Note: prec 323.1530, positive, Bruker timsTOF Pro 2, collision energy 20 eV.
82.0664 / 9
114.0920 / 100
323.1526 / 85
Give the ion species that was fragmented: [M+H]+
Molecular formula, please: C17H23ClN2O2
Product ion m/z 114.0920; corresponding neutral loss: C11H12ClNO
Structure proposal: COC1CC(C(=O)NCC2(c3ccccc3Cl)CC2)N(C)C1
